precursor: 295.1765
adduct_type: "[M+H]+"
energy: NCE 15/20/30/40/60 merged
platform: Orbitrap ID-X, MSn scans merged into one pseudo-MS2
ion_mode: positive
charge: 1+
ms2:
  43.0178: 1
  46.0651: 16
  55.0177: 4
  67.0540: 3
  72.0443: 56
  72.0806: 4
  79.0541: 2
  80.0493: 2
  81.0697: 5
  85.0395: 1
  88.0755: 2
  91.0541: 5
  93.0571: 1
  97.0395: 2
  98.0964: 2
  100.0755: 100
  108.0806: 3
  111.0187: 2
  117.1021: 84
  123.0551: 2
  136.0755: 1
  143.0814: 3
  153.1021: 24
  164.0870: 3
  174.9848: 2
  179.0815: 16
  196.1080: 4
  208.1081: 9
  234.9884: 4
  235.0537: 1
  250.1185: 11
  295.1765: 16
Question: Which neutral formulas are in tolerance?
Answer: C14H22N4O3 (+0.1 ppm), C12H24F2N4S (+0.8 ppm), C14H30O2S2 (+1.7 ppm), C11H23FN4O4 (-3.8 ppm), C13H26O7 (+4.7 ppm); 7 CHNOPSFCl formulas within 5 ppm
Question: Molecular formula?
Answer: C14H22N4O3
Question: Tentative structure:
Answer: CN(C)C(=O)CCNC(=O)Nc1noc2c1CCCCC2
